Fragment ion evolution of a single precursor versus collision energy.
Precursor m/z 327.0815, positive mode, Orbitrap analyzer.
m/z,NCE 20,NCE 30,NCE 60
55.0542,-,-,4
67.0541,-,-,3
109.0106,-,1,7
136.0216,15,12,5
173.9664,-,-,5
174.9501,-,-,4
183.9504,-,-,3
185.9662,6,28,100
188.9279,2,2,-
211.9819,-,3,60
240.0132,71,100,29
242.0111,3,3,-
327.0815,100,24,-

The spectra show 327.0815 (C13H20BrN4O+) as the strongest signal at low energy, with 185.9662 (C5H5BrN3+) taking its place at high energy.
Q: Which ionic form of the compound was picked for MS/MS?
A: [M+H]+
Q: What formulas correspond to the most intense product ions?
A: 240.0132 C9H11BrN3+; 211.9819 C7H7BrN3+; 185.9662 C5H5BrN3+
Q: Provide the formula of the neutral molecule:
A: C13H19BrN4O
Q: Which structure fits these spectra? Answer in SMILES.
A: OC1CCN(C2CCN(c3ncc(Br)cn3)CC2)C1
